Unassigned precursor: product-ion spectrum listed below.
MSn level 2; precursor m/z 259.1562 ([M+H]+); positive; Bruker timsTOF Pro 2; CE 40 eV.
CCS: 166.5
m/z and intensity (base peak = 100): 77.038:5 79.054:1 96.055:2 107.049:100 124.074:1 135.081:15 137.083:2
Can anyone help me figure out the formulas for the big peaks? 135.081 C9H11O+; 107.049 C7H7O+; 77.038 C6H5+. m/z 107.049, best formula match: C7H7O+. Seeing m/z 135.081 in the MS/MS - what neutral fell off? C5H8N4. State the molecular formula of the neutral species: C14H18N4O. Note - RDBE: 8. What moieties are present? tertiary amine; benzene ring. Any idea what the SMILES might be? CCOc1ccc(CN2CCn3cnnc3C2)cc1.
